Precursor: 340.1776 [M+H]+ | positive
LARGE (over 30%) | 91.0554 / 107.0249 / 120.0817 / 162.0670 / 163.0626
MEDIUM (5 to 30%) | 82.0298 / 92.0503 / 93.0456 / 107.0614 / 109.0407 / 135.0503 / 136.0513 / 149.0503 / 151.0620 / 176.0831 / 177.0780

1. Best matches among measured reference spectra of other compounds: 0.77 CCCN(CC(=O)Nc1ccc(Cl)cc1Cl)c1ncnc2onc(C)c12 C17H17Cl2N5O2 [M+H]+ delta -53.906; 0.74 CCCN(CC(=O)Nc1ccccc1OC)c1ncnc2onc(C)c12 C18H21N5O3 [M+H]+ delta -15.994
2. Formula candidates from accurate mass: C18H21N5O2 (+2.4 ppm), C16H26N3O3P (-2.5 ppm), C16H31Cl2NO2 (-8.4 ppm); 33 CHNOPSFCl formulas within 10 ppm
3. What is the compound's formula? C18H21N5O2
4. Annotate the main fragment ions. 163.0626 C7H7N4O+, 162.0670 C8H8N3O+, 91.0554 C7H7+
5. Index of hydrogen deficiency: 11
6. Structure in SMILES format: CCCN(CC(=O)Nc1ccccc1C)c1ncnc2onc(C)c12
7. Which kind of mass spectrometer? Bruker timsTOF Pro 2
8. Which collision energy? 60 eV
9. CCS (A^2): 183.1
